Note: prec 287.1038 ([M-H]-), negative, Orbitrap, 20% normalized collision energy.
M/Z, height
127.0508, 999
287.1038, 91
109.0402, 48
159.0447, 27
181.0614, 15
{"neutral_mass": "288.1110", "formula": "C15H16N2O4", "smiles": "O=C1CCC(NC(=O)C2COc3ccccc3C2)C(=O)N1"}
